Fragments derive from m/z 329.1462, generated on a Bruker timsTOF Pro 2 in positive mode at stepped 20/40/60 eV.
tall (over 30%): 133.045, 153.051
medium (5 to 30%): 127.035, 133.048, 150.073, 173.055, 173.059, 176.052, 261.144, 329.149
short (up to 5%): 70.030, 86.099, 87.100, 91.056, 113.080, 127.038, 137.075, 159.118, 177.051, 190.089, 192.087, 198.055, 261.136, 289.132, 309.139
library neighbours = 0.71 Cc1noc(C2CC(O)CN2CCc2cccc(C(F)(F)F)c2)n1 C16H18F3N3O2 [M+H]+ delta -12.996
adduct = [M+H-NH3]+
formula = C16H22F3N3O2
neutral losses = FH (hydrogen fluoride) to 309.139
smiles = CC(C)CC(NC(N)=O)C(=O)NCCc1ccc(C(F)(F)F)cc1
